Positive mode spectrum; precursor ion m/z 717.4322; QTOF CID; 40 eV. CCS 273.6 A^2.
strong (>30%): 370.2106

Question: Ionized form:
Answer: [2M+Na]+
Question: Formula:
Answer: C19H29N3O3
